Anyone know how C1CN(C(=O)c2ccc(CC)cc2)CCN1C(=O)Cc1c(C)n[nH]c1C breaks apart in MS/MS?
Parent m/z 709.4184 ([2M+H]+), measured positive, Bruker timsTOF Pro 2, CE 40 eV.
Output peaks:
Large (30-100%) at m/z 355.214.
Medium (5-30%) at m/z 133.066.
Small (0-5%) at m/z 79.055 219.151.
CCS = 258.9
